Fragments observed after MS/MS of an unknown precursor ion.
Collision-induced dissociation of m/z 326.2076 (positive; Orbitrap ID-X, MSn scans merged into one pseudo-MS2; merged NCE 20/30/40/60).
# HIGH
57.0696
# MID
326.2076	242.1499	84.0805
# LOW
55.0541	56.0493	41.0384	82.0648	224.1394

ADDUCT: [M+H]+
FORMULA: C16H27N3O4
SMILES: COCCN1C(=O)CN(C2CCN(C(=O)C(C)(C)C)CC2)C1=O
